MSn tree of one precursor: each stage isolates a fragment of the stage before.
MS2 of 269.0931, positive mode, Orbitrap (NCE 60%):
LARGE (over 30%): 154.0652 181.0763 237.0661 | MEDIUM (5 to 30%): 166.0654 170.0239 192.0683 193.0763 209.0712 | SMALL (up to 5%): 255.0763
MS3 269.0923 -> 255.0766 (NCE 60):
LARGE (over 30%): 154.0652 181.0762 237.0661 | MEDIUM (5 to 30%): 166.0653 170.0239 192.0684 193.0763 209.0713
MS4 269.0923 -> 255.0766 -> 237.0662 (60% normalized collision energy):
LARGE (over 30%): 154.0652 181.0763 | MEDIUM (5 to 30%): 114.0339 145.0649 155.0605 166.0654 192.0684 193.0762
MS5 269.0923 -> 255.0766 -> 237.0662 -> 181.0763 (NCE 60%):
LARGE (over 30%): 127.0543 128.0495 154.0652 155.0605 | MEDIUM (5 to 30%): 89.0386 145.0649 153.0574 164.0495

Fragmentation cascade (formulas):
C15H13N2O3+ -(CH2)-> C14H11N2O3+ -(H2O)-> C14H9N2O2+ -(C2O2)-> C12H9N2+
- Ionized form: [M+H]+
- Based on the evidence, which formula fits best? C15H12N2O3
- Translate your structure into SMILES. COC(=O)c1[nH]c(=O)c2ccccc2c1-c1ccc[nH]1
- Which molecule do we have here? methyl 1-oxo-4-(1H-pyrrol-2-yl)-2H-isoquinoline-3-carboxylate
